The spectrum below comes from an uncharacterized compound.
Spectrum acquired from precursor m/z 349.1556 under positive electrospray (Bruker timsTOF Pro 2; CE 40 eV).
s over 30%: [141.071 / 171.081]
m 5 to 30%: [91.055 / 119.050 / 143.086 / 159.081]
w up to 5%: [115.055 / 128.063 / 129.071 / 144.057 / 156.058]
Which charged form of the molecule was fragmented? [M+H]+
Annotate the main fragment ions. 171.081 C12H11O+; 141.071 C11H9+; 119.050 C8H7O+
Any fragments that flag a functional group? 91.055 = benzyl/tropylium
Which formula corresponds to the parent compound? C21H20N2O3
Hydrogen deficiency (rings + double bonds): 13
Which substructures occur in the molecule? methoxy, urea, benzene ring
Assigned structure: COc1ccc2ccccc2c1CNC(=O)NC1COc2ccccc21
